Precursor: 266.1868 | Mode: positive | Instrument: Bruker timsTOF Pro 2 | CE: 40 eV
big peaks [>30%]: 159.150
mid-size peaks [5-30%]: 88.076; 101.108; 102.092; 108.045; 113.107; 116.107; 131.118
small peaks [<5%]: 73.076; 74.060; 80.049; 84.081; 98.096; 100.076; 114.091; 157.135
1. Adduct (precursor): [M+H]+
2. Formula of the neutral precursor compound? C14H23N3O2
3. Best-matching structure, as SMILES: N1(C(=O)c2[nH]ccc2C)CCCN(C(C)CO)CC1
